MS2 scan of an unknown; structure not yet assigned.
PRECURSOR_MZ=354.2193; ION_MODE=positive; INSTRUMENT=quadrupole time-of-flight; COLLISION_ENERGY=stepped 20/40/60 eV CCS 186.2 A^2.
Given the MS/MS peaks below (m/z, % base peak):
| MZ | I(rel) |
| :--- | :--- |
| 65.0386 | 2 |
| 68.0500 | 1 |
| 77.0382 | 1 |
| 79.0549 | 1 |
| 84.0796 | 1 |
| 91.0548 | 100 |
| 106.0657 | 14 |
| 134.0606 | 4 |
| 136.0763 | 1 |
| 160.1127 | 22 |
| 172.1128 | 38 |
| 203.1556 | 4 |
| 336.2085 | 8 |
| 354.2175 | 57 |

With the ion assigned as [M+NH4]+, the free molecule has mass 354.2193 - 18.0338 = 336.1855.
10 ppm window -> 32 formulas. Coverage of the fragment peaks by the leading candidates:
C19H29O3P +0.1 ppm, 100%
C18H25FN2O3 +1.6 ppm, 100%
C18H28N2O2S -5.0 ppm, 100%
C21H24N2O2 +5.0 ppm, 100%
C14H21FN8O +9.6 ppm, 100%
Explained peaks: C18H28N2O2S ties C19H29O3P. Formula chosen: C18H28N2O2S (-5.0 ppm, RDBE 6).
Given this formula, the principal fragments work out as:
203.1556 C13H19N2+, loss of C5H13NO2S
172.1128 C12H14N+, loss of C6H18N2O2S
160.1127 C11H14N+, loss of C7H18N2O2S
91.0548 C7H7+, loss of C11H25N3O2S; benzyl/tropylium
Conclusion: 2-(2,5-dimethylphenyl)-N-[2-methyl-2-(1-oxo-1lambda4-thiomorpholin-4-yl)propyl]acetamide, C18H28N2O2S, CC(C)(CNC(=O)Cc1cc(C)ccc1C)N1CCS(=O)CC1.
